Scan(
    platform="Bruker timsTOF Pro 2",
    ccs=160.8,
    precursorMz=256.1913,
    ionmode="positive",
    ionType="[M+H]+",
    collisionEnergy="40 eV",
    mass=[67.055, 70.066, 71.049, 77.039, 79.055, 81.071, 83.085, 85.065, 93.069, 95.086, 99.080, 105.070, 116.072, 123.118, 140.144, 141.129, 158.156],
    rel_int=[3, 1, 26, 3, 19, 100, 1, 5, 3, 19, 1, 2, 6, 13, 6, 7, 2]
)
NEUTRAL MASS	255.1834
PRECURSOR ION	C14H26NO3+
FORMULA	C14H25NO3
GROUPS	amide
SMILES	CC(C)CC1OCCCC1NC(=O)C1CCCO1
NAME	N-[2-(2-methylpropyl)oxan-3-yl]oxolane-2-carboxamide
